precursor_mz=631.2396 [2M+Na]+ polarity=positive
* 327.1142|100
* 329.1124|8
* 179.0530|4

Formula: C16H20N2O2S
Fragments: 179.0530 C10H11OS+
Smiles: c12sc(C(=O)N(C)Cc3cc(C)on3)cc1CCCCC2
Instrument: Bruker timsTOF Pro 2
Collision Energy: 40 eV
Ccs: 251.1
